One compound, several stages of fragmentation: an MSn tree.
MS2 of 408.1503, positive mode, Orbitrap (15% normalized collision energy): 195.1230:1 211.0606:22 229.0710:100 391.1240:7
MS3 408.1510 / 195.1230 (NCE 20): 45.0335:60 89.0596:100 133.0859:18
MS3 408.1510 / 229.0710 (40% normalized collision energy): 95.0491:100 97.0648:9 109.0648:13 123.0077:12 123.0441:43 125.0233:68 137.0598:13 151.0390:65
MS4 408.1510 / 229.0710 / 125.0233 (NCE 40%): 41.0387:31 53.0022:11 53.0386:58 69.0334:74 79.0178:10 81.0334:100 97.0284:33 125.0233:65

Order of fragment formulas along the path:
C16H26NO11+, minus C6H13NO5 gives C10H13O6+, minus C4H8O3 gives C6H5O3+
{"adduct": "[M+NH4]+", "formula": "C16H22O11", "smiles": "C1(O)C(OC2OC=C(C(=O)O)C3CC(=O)OC(C)C23)OC(CO)C(O)C1O"}
